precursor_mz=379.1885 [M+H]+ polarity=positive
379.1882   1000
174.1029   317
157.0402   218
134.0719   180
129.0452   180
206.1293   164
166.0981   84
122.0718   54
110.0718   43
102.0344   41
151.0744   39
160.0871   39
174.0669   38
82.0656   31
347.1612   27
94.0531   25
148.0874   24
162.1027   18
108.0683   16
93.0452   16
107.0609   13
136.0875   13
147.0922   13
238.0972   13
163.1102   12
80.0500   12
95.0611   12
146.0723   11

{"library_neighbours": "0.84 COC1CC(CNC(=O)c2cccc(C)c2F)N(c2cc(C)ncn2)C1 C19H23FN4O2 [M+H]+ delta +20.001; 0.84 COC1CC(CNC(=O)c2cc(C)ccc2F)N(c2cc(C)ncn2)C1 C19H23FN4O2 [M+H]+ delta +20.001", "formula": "C20H22N6O2", "precursor_ion": "C20H23N6O2+", "fragments": "174.1029 C10H12N3+, 157.0402 C9H5N2O+, 134.0719 C7H8N3+", "smiles": "COC1CC(CNC(=O)c2cnc3cnccc3c2)N(c2cc(C)ncn2)C1", "instrument": "Bruker timsTOF Pro 2", "collision_energy": "stepped 20/40/60 eV", "ccs": "197.7"}
